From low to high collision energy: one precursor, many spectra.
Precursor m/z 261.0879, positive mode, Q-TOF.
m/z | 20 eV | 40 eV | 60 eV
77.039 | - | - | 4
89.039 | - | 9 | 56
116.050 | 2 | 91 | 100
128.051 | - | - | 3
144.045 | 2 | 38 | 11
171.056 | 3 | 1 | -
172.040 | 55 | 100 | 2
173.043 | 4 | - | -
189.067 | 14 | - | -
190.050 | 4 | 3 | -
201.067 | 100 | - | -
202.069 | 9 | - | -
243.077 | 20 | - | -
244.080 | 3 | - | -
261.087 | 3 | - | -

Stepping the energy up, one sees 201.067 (C11H9N2O2+) lose its lead to 116.050 (C8H6N+).
{"adduct": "[M+H]+", "formula": "C13H12N2O4", "smiles": "OC(=O)CCNC(=O)c1coc(-c2ccccc2)n1"}
